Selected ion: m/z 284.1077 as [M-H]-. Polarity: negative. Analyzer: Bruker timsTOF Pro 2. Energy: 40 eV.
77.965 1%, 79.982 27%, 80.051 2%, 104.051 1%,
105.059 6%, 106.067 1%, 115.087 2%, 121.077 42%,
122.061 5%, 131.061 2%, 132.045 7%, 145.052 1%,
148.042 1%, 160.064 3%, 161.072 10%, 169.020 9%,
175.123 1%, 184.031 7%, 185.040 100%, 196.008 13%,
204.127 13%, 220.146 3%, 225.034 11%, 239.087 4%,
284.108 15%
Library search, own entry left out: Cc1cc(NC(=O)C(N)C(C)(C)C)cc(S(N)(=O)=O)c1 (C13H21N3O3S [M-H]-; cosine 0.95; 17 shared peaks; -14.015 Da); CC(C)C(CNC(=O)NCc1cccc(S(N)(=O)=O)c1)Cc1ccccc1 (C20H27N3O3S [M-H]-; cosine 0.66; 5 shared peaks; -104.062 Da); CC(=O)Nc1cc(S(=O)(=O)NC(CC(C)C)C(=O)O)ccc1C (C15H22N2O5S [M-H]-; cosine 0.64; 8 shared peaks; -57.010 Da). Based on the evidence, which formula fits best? C12H19N3O3S. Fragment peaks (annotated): 196.008 C8H6NO3S-, 185.040 C7H9N2O2S-, 79.982 H2NO2S-. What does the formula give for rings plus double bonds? 5. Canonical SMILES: O=C(Nc1cc(C)cc(S(N)(=O)=O)c1)C(N)C(C)C.
